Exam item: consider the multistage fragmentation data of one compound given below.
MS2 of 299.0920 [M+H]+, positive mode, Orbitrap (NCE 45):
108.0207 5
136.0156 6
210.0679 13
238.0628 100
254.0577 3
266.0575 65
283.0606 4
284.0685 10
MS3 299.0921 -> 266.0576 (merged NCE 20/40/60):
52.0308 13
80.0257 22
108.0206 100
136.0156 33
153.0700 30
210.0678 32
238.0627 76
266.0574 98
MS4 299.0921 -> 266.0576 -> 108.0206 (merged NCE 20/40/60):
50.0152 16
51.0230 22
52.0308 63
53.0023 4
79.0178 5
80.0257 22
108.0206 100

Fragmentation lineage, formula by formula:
C17H15O5+ -(CH5O)-> C16H10O4+
Top-ranked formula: C17H14O5
Class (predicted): Phenylpropanoids and polyketides > Flavonoids > O-methylated flavonoids
Predicted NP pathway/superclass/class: Shikimates and Phenylpropanoids > Flavonoids
Best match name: Mosloflavone
Translate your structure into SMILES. COc1c(OC)cc2oc(-c3ccccc3)cc(=O)c2c1O
